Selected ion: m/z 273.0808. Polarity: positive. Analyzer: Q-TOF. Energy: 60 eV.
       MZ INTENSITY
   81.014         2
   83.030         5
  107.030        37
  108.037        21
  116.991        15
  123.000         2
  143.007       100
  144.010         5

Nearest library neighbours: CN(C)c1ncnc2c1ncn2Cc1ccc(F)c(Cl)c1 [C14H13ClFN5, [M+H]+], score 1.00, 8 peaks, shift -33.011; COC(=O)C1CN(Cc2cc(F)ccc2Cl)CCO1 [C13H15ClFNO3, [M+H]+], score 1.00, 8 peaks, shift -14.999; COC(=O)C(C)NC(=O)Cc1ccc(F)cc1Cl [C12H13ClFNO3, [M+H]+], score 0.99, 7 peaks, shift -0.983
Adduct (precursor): [M+H]+
Mass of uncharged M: 272.0728
Possible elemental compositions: C8H15F2N2O4P (-0.8 ppm), C7H11F3N4O4 (+1.0 ppm), C12H14ClFN2O2 (+2.7 ppm), C10H13FN4O2S (-2.9 ppm), C11H14FN2O3P (+3.4 ppm); 33 CHNOPSFCl formulas within 10 ppm
Empirical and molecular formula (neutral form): C12H14ClFN2O2
Label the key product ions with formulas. 143.007 C7H5ClF+; 108.037 C7H5F+; 107.030 C7H4F+
Candidate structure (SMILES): c1c(CN2CCOCC2C(N)=O)ccc(Cl)c1F
Which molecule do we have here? 4-[(4-chloro-3-fluorophenyl)methyl]morpholine-3-carboxamide
